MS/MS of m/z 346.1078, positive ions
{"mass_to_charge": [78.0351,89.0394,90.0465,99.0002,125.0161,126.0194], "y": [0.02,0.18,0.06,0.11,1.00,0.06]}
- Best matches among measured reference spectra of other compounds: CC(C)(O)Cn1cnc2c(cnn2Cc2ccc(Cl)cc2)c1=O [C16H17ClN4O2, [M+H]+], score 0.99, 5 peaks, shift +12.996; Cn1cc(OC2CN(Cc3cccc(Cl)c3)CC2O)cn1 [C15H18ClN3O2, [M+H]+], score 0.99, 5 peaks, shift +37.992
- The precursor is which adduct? [M+H]+
- Formula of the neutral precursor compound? C16H16ClN5O2
- Parent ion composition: C16H17ClN5O2+
- Exercise: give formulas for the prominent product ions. 125.0161 C7H6Cl+, 89.0394 C7H5+
- Which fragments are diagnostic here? 125.0161 = chlorobenzyl
- Output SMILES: OC(COCc1ccc(Cl)cc1)Cn1nnnc1-c1ccccn1
- Which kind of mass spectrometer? Bruker timsTOF Pro 2
- Energy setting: 60 eV
